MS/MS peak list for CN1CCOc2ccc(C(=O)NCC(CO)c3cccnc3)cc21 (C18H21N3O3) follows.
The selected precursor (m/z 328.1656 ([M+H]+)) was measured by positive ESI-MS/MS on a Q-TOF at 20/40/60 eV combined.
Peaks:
(176.072,100) [C10H10NO2+] / (148.076,34) [C9H10NO+] / (328.166,25) [C18H22N3O3+] / (136.076,19) [C8H10NO+] / (120.045,9) [C7H6NO+] / (150.092,6) [C9H12NO+] / (310.155,5) [C18H20N3O2+]
